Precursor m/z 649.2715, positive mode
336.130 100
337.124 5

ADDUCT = [2M+Na]+
NEUTRAL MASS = 313.1402
FORMULA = C15H18F3N3O
FRAGMENTS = 336.130 C15H18F3N3NaO+
RDBE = 7
INSTRUMENT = Bruker timsTOF Pro 2
COLLISION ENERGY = stepped 20/40/60 eV
CCS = 239.4
